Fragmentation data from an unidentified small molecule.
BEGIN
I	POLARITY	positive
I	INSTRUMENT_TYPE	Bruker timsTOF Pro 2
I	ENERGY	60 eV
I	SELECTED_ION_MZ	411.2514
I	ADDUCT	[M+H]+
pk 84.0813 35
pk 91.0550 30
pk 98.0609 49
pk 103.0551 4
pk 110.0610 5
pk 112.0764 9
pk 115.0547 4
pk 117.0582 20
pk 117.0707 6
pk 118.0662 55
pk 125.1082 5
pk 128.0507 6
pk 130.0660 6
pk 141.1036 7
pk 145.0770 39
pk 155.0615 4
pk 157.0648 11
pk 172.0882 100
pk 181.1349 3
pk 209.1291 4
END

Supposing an [M+H]+ ion, M works out to 411.2514 - 1.0073 = 410.2441 Da.
Searched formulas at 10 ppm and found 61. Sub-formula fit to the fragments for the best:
C19H31FN6O3 -0.1 ppm, 99%
C20H35N4O3P -1.4 ppm, 98%
C22H30N6O2 +2.7 ppm, 100%
C19H34N6O2S -5.5 ppm, 99%
Fragment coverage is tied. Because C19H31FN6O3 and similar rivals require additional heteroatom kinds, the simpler C22H30N6O2 is chosen (+2.7 ppm; RDBE 11).
Fragment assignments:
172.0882 C10H10N3+, loss of C12H21N3O2
157.0648 C11H9O+, loss of C11H22N6O
145.0770 C9H9N2+, loss of C13H22N4O2
141.1036 C7H13N2O+, loss of C15H18N4O
130.0660 C9H8N+, loss of C13H23N5O2
112.0764 C6H10NO+, loss of C16H21N5O
98.0609 C5H8NO+, loss of C17H23N5O
91.0550 C7H7+, loss of C15H24N6O2; benzyl/tropylium
84.0813 C5H10N+, loss of C17H21N5O2; tetrahydropyridinium (piperidine type)
What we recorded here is N-methyl-1-(pyrrolidine-1-carbonyl)-N-{1-[4-(1H-1,2,4-triazol-1-yl)phenyl]ethyl}piperidine-3-carboxamide, with formula C22H30N6O2 and SMILES CC(c1ccc(-n2cncn2)cc1)N(C)C(=O)C1CCCN(C(=O)N2CCCC2)C1.
Stereochemical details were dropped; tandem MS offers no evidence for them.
